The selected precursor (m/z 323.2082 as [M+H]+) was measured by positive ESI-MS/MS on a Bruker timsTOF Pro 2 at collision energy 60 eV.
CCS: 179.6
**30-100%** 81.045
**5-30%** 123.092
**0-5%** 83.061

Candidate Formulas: C16H26N4O3 (+1.3 ppm), C13H27FN4O4 (-2.2 ppm), C16H34O2S2 (+2.8 ppm), C10H27N8O2P (+4.5 ppm), C15H30O7 (+5.5 ppm); 19 CHNOPSFCl formulas within 10 ppm
Formula: C16H26N4O3
Rdbe: 6
Smiles: CC(C)n1ccc(CN2CCN(C3(C(=O)O)CCOC3)CC2)n1
Name: 3-(4-{[1-(propan-2-yl)-1H-pyrazol-3-yl]methyl}piperazin-1-yl)oxolane-3-carboxylic acid
